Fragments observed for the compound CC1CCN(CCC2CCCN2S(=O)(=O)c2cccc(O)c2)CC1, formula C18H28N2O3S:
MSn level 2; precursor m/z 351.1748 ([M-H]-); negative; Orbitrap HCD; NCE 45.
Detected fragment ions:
(92.026, 100)
(155.988, 80)
(351.173, 66)
(108.021, 34)
(109.029, 16)
(95.013, 13)
(82.006, 10)
(64.970, 8)
(156.996, 4)
(63.962, 3)
(79.957, 3)
(41.003, 2)
(93.034, 2)
